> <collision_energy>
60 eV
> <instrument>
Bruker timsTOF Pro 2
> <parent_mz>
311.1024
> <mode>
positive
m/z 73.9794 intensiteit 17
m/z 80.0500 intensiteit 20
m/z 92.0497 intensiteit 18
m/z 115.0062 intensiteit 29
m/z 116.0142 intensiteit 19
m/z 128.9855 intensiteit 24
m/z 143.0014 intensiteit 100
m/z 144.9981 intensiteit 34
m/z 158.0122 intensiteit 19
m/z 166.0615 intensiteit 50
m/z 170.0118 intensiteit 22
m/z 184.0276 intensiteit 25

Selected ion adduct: [M+H]+. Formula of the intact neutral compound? C12H15ClN6O2. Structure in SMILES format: COc1ncc(Cl)c(N2CC(OC)C(c3c[nH]nn3)C2)n1. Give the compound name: 5-chloro-2-methoxy-4-[(3S,4S)-3-methoxy-4-(1H-1,2,3-triazol-4-yl)pyrrolidin-1-yl]pyrimidine.
